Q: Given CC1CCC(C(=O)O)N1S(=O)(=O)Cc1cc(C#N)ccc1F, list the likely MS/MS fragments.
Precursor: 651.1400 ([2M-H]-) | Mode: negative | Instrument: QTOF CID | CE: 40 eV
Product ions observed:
128.0715,4.5 C6H10NO2-;134.0413,45.9 C8H5FN-;198.0036,19.2 C8H5FNO2S-;225.1037,9.1;325.0666,100.0 C14H14FN2O4S-
CCS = 235.6
